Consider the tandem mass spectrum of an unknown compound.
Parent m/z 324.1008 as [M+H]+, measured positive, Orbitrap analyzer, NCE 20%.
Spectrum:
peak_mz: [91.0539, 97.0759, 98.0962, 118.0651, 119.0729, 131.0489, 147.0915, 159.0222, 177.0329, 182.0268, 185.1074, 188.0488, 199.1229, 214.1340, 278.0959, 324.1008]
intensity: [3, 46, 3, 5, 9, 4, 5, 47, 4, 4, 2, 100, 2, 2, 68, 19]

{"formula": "C14H17N3O4S", "smiles": "Cc1cnn(C)c1S(=O)(=O)NCC(C(=O)O)c1ccccc1"}
